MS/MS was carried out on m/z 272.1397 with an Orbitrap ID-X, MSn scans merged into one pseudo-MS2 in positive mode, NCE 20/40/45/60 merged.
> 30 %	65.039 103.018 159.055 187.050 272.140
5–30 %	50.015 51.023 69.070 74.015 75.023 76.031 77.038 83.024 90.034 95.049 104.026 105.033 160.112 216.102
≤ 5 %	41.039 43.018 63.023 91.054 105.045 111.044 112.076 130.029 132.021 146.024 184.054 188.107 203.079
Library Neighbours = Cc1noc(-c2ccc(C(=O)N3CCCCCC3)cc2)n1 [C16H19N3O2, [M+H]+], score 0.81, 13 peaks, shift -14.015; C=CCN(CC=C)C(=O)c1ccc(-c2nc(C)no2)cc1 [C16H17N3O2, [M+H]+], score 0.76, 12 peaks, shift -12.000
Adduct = [M+H]+
Neutral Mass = 271.1321
Formula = C15H17N3O2
Fragments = 187.050 C10H7N2O2+; 159.055 C9H7N2O+; 103.018 C7H3O+
Diagnostic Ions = 105.033 = benzoyl
Rdbe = 9
Groups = amide; benzene ring; piperidine
Smiles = Cc1noc(-c2ccc(C(=O)N3CCCCC3)cc2)n1
